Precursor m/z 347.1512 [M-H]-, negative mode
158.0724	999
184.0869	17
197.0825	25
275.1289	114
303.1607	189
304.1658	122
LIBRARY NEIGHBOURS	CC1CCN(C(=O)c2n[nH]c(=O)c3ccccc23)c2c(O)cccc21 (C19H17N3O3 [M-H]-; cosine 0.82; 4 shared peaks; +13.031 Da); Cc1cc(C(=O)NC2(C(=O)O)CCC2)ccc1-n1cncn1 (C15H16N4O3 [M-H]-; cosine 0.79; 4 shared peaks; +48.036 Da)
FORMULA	C20H20N4O2
GROUPS	carboxylic acid, tertiary amine, benzene ring
SMILES	Cc1ccccc1C(C(=O)O)N1CCn2c(nnc2-c2ccccc2)C1
INSTRUMENT	Bruker timsTOF Pro 2
COLLISION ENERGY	20 eV
CCS	213.8
